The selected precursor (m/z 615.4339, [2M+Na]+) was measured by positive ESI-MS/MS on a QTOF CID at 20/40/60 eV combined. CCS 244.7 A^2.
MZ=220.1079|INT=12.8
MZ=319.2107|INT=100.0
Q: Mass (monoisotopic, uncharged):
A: 296.2212
Q: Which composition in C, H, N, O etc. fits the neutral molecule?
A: C15H28N4O2
Q: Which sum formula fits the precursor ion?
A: C30H56N8NaO4+
Q: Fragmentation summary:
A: 319.2107 C15H28N4NaO2+, 220.1079 C11H14N3O2+
Q: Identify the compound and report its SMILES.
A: CN(CC1CCC1)C(=O)NCCCN1CCCC1C(N)=O
